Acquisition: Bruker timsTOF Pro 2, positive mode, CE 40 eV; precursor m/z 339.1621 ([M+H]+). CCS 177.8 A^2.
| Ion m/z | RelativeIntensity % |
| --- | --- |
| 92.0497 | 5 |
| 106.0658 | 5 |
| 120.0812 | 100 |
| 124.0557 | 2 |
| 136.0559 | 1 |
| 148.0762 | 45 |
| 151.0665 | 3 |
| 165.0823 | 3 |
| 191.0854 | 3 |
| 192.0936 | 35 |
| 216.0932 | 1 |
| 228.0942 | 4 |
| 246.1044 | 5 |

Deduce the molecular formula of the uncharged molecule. C19H19FN4O. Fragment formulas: 246.1044 C13H13FN3O+; 192.0936 C10H11FN3+; 148.0762 C9H10NO+; 120.0812 C8H10N+; 92.0497 C6H6N+. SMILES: Cn1cnc(-c2ccc(F)cc2)c1NC(=O)CCCc1ccccn1.
